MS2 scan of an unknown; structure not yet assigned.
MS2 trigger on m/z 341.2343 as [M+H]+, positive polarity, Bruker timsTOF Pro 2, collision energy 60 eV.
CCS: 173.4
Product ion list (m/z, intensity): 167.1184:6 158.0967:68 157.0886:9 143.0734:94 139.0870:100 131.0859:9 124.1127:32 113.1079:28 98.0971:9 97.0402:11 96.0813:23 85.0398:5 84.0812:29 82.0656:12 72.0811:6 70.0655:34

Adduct [M+H]+ -> M = 341.2343 - 1.0073 = 340.2270 Da
Candidate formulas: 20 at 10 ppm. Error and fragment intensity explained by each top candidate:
C17H29FN4O2 -1.3 ppm, 86%
C20H28N4O +2.1 ppm, 100%
C18H33N2O2P -2.8 ppm, 86%
C20H28N4O is favoured by the fragmentation data (+2.1 ppm; RDBE 9).
Interpreting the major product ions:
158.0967 C11H12N+, loss of C9H17N3O
143.0734 C10H9N+, loss of C10H20N3O
139.0870 C7H11N2O+, loss of C13H18N2
124.1127 C8H14N+, loss of C12H15N3O
70.0655 C4H8N+, loss of C16H21N3O; pyrrolinium (proline/pyrrolidine immonium)
Structural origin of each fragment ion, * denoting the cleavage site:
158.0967 *CCc1c[nH]c2cc(C)ccc12
143.0734 *Cc1c[nH]c2cc(C)ccc12
139.0870 *CCNC(=O)N1CCC(*)C1
124.1127 *CCC(C*)N1CCCC1
The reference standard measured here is N-[2-(6-methyl-1H-indol-3-yl)ethyl]-[1,3'-bipyrrolidine]-1'-carboxamide, C20H28N4O, Cc1ccc2c(CCNC(=O)N3CCC(N4CCCC4)C3)c[nH]c2c1.
